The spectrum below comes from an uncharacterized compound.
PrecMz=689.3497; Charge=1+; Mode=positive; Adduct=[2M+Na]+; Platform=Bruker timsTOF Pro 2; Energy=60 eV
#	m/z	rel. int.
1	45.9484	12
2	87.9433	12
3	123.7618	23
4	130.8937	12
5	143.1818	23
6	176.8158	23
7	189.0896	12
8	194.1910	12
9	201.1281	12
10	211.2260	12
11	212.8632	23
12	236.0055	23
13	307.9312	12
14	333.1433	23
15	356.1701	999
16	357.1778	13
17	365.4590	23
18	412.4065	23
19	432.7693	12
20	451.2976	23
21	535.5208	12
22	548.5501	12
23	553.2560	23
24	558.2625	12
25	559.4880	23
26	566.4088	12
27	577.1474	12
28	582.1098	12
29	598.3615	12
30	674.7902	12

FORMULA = C16H23N5O3
SMILES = Cc1nnc(C2COCCN2C(=O)c2cnn(CC(C)C)c2C)o1
